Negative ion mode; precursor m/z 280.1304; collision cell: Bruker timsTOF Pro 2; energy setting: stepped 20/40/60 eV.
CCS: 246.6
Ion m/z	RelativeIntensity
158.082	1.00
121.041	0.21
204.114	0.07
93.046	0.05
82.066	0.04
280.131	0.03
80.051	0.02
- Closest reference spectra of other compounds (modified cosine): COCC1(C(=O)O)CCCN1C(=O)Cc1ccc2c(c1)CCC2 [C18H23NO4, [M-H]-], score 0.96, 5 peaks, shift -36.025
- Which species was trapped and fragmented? [M-H]-
- Determine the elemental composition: C13H19N3O4
- Major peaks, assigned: 204.114 C11H14N3O-; 158.082 C7H12NO3-; 121.041 C6H5N2O-; 93.046 C5H5N2-; 82.066 C5H8N-
- Anyone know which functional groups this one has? carboxylic acid; amide; methoxy; pyrrolidine; pyrazole
- What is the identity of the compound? 2-(methoxymethyl)-1-[2-(1-methyl-1H-pyrazol-5-yl)acetyl]pyrrolidine-2-carboxylic acid
- Structure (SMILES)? COCC1(C(=O)O)CCCN1C(=O)Cc1ccnn1C
